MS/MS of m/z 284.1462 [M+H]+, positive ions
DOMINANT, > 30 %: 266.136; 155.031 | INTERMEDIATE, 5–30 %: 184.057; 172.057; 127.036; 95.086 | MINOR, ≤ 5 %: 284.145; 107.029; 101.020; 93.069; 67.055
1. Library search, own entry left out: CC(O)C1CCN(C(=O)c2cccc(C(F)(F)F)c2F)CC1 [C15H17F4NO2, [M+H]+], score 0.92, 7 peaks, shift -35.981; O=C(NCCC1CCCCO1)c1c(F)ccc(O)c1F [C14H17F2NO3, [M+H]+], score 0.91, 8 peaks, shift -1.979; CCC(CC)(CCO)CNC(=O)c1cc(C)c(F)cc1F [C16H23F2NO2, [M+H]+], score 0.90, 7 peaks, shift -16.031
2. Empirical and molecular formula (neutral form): C15H19F2NO2
3. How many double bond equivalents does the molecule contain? 6
4. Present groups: amide, alcohol, benzene ring, aryl fluoride
5. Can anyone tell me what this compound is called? 2,4-difluoro-N-[(3-hydroxycyclohexyl)methyl]-5-methylbenzamide
6. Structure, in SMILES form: Cc1cc(C(=O)NCC2CCCC(O)C2)c(F)cc1F
7. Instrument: Bruker timsTOF Pro 2
8. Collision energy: 20/40/60 eV combined
9. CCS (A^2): 163.4
